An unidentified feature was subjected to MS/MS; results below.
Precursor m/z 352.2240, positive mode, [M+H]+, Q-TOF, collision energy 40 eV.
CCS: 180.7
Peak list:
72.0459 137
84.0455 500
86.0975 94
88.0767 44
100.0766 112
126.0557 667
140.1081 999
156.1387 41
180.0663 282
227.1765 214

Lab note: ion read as [M+H]+, so M = 352.2240 - 1.0073 = 351.2167 Da.
Note: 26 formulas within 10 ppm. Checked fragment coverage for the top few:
C11H29N9O2S +0.7 ppm, 96%
C18H29N3O4 +2.6 ppm, 96%
C12H30N7O3P +5.5 ppm, 96%
C13H27F2N7O2 -7.7 ppm, 96%
C14H31FN5O2P -9.2 ppm, 96%
Candidate C18H29N3O4 preferred (+2.6 ppm, RDBE 6); candidates such as C11H29N9O2S achieve the same coverage only with more heteroatom kinds.
Identify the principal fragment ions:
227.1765 C12H23N2O2+, loss of C6H7NO2
180.0663 C9H10NO3+, loss of C9H20N2O
140.1081 C8H14NO+, loss of C10H16N2O3
126.0557 C6H8NO2+, loss of C12H22N2O2
100.0766 C5H10NO+, loss of C13H20N2O3; methylene-morpholinium
88.0767 C4H10NO+, loss of C14H20N2O3
86.0975 C5H12N+, loss of C13H18N2O4
84.0455 C4H6NO+, loss of C14H24N2O3
72.0459 C3H6NO+, loss of C15H24N2O3
Interpreted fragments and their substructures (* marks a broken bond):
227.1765 *CCC(=O)NCC(C(C)C)N1CCOCC1
180.0663 *C(=O)CCn1c(C)cc(O)cc1=O
140.1081 *C(C(C)C)N1CCOCC1
126.0557 *n1c(C)cc(O)cc1=O
Pretty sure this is Cc1cc(O)cc(=O)n1CCC(=O)NCC(C(C)C)N1CCOCC1 - formula checks out as C18H29N3O4.
